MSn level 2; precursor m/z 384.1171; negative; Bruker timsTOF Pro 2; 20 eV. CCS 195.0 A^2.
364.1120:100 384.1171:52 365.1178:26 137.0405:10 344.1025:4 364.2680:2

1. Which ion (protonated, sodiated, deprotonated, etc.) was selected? [M-H]-
2. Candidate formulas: C17H18F3N3O4 (-1.5 ppm), C10H15F4N9O3 (+2.5 ppm), C16H26Cl2FNO4 (+5.4 ppm), C18H25FNO3PS (-8.6 ppm), C19H25ClFNO2S (-9.0 ppm); 123 CHNOPSFCl formulas within 10 ppm
3. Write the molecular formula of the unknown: C17H18F3N3O4
4. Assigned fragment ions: 364.1120 C17H16F2N3O4-; 344.1025 C17H15FN3O4-
5. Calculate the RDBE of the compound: 9
6. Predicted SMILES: OC1(C2CN(C(=O)c3ccc4c(c3)[nH]c(=O)n4CC(F)(F)F)CCO2)CC1
